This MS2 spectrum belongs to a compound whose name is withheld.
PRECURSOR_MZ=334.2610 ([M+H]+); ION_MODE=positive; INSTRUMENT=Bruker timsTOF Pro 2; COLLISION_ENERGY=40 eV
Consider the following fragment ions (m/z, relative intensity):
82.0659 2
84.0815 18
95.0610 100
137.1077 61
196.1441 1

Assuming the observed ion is [M+H]+, M is 334.2610 - 1.0073 = 333.2537 Da.
7 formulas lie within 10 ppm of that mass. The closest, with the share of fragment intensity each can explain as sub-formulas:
C15H32FN5O2 -0.8 ppm, 66%
C16H36N3O2P -2.4 ppm, 11%
C18H31N5O +2.6 ppm, 100%
C18H39NS2 +4.0 ppm, 10%
C15H35N5OS -7.5 ppm, 11%
Chosen: C18H31N5O. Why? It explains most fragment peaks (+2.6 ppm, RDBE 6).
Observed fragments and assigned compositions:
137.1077 C8H13N2+, loss of C10H19N3O
95.0610 C5H7N2+, loss of C13H25N3O
84.0815 C5H10N+, loss of C13H22N4O
Final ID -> Cc1nn(C(C)C)cc1CN1CCN(C(=O)C2CCCN2C)CC1 | C18H31N5O
